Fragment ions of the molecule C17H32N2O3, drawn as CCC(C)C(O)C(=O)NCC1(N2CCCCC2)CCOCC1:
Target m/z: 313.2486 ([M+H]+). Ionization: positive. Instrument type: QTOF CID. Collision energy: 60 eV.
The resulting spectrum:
Intense, >30% | 86.097 [C5H12N+] 96.081 [C6H10N+] 97.065 [C6H9O+]
Moderate, 5-30% | 77.039 [C6H5+] 79.054 [C6H7+] 80.050 [C5H6N+] 81.057 [C5H7N+] 84.081 [C5H10N+] 114.092 [C6H12NO+]
Faint, <5% | 69.070 [C5H9+] 94.065 [C6H8N+] 98.097 [C6H12N+]
